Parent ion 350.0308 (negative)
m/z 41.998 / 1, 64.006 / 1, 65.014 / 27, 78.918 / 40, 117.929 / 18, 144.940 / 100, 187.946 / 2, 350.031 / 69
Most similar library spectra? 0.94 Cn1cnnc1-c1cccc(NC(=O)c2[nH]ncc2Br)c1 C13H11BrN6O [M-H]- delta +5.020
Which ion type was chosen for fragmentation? [M-H]-
What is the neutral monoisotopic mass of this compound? 351.0383
What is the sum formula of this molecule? C15H15BrFN3O
Top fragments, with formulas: 144.940 C3H2BrN2-; 78.918 Br-; 65.014 C3HN2-
Which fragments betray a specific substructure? 78.918 = bromide
Deduced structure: Brc1cn[nH]c1C(=O)N1CCCC1Cc1cccc(F)c1
Which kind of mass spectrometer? Orbitrap ID-X
Collision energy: NCE 20/30/60 merged
